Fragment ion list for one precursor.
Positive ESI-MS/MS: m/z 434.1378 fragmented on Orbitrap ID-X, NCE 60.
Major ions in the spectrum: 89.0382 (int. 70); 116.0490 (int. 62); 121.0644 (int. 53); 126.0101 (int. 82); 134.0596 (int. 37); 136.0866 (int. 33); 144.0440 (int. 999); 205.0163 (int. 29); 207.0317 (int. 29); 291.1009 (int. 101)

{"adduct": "[M+H]+", "formula": "C23H20ClN5O2", "name": "2-(4-CHLOROPHENYL)-6-[4-(1H-INDOLE-2-CARBONYL)PIPERAZIN-1-YL]-2,3-DIHYDROPYRIDAZIN-3-ONE", "smiles": "O=C(c1cc2ccccc2[nH]1)N1CCN(c2ccc(=O)n(-c3ccc(Cl)cc3)n2)CC1"}
